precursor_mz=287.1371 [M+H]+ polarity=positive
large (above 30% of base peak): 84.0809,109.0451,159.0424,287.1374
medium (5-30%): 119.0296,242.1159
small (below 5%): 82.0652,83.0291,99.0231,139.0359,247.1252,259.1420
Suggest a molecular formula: C14H17F3N2O
Determine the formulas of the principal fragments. 159.0424 C8H6F3+, 109.0451 C7H6F+, 84.0809 C5H10N+
Report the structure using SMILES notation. O=C1NCCCCC1NCc1ccccc1C(F)(F)F
Instrument: Bruker timsTOF Pro 2
Energy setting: stepped 20/40/60 eV
Collision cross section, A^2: 158.5
